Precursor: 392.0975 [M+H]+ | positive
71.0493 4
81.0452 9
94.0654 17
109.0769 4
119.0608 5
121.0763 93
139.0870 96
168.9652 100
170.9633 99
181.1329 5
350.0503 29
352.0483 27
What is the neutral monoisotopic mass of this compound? 391.0895. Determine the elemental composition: C18H22BrN3O2. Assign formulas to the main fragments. 350.0503 C15H17BrN3O2+, 181.1329 C10H17N2O+, 168.9652 C7H6Br+, 139.0870 C7H11N2O+, 121.0763 C7H9N2+, 119.0608 C7H7N2+, 94.0654 C6H8N+, 81.0452 C4H5N2+. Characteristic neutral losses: C3H6 (propene) to 350.0503. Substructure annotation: amide; benzene ring; pyrazole; aryl bromide. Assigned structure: CC(C)n1cc(C2OCCC2C(=O)NCc2ccc(Br)cc2)cn1. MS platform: Bruker timsTOF Pro 2. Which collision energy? 40 eV. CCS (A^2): 184.8.
